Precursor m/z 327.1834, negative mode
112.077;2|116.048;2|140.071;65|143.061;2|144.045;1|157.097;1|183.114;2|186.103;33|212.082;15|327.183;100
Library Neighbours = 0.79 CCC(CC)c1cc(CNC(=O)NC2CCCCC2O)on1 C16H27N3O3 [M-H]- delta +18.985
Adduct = [M-H]-
Formula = C18H24N4O2
Smiles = CC(NC(=O)NC1CCCCC1O)c1ccccc1-n1cccn1
Name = 3-(2-hydroxycyclohexyl)-1-{1-[2-(1H-pyrazol-1-yl)phenyl]ethyl}urea
Instrument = Bruker timsTOF Pro 2
Collision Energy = 20 eV
Ccs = 183.9
